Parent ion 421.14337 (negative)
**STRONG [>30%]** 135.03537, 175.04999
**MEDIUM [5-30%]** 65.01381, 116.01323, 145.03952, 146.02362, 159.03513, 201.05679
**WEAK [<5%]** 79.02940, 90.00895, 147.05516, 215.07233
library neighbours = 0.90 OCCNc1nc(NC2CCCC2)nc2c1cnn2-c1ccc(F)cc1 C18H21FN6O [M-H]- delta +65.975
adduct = [M-H]-
candidate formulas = C21H19FN6O3 (+0.9 ppm), C14H25F3N2O9 (-1.3 ppm), C11H28FN6O6PS (-1.5 ppm); 96 CHNOPSFCl formulas within 5 ppm
formula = C21H19FN6O3
fragments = 175.04999 C7H5N5O-, 147.05516 C6H5N5-
smiles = OCCNc1nc(NCc2ccc3c(c2)OCO3)nc2c1cnn2-c1ccc(F)cc1
instrument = Orbitrap ID-X
collision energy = NCE 60%
